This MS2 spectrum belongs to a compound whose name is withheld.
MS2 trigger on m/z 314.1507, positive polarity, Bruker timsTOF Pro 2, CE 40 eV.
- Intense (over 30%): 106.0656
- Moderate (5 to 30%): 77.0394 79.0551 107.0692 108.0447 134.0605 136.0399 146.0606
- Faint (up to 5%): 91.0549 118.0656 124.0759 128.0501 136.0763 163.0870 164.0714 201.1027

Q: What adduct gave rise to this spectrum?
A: [M+H]+
Q: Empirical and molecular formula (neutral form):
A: C17H19N3O3
Q: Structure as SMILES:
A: Cc1cnc(C(=O)NC2CCOC2c2ccc(=O)[nH]c2)cc1C
Q: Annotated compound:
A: rac-4,5-dimethyl-N-[(2R,3S)-2-(6-oxo-1,6-dihydropyridin-3-yl)oxolan-3-yl]pyridine-2-carboxamide
